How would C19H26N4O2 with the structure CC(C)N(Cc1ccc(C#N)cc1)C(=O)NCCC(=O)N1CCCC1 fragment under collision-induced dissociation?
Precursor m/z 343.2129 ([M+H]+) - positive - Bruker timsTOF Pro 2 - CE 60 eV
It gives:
116.0501   100 | 98.0608   26 | 89.0397   21 | 126.0920   19 | 72.0820   7 | 159.0562   6 | 169.0983   4 | 98.0976   3
CCS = 190.5
